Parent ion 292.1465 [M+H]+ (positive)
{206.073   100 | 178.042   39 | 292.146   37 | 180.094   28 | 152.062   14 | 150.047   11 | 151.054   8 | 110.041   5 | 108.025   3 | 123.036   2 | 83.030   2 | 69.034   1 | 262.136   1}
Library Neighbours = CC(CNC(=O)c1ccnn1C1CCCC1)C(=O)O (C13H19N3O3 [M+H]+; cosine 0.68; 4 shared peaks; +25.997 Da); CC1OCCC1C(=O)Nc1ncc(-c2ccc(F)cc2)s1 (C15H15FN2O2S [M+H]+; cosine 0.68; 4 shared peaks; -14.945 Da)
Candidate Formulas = C12H19F2N3O3 (-0.8 ppm), C15H18FN3O2 (+3.2 ppm), C15H21N3OS (-4.5 ppm), C10H21N5O3S (+9.3 ppm); 19 CHNOPSFCl formulas within 10 ppm
Formula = C15H18FN3O2
Precursor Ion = C15H19FN3O2+
Fragments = 206.073 C10H9FN3O+; 180.094 C9H11FN3+; 178.042 C8H5FN3O+; 152.062 C7H7FN3+; 150.047 C7H5FN3+
Smiles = CCn1c(NC(=O)C2CCOC2C)nc2cc(F)ccc21
Name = N-(1-ethyl-5-fluoro-1H-1,3-benzodiazol-2-yl)-2-methyloxolane-3-carboxamide
Instrument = Bruker timsTOF Pro 2
Collision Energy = 20/40/60 eV combined
Ccs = 164.6
